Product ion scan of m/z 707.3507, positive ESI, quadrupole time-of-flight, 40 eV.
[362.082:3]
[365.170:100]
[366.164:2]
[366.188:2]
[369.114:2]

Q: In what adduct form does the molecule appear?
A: [2M+Na]+
Q: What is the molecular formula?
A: C17H22N6O2
Q: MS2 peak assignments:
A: 365.170 C17H22N6NaO2+
Q: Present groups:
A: amide; urea; pyridine; pyrazole
Q: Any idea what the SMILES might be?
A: CNC(=O)C1CCC(NC(=O)Nc2ccc(-n3cccn3)nc2)CC1
